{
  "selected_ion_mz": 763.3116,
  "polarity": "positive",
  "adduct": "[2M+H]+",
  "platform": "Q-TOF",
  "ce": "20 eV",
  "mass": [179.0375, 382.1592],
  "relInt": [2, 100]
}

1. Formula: C21H23N3O2S
